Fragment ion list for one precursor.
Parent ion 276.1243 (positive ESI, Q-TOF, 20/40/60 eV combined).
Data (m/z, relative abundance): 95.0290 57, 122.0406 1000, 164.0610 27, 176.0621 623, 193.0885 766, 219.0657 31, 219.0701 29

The [M+H]+ assignment implies a neutral mass of 276.1243 - 1.0073 = 275.1170 Da.
Mass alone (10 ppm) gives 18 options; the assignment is C13H14FN5O, error -4.4 ppm, RDBE 9.
Can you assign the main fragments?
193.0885 C9H10FN4+, loss of C4H5NO
176.0621 C9H7FN3+, loss of C4H8N2O
95.0290 C6H4F+, loss of C7H11N5O
Portions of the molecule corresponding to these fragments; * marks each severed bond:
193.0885 *NCc1nc(-c2ccc(F)cc2)n[nH]1
176.0621 *Cc1nc(-c2ccc(F)cc2)n[nH]1
95.0290 *c1ccc(F)cc1
The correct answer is 1-{[3-(4-fluorophenyl)-1H-1,2,4-triazol-5-yl]methyl}-3-(prop-2-en-1-yl)urea, C13H14FN5O, SMILES C=CCNC(=O)NCc1nc(-c2ccc(F)cc2)n[nH]1.
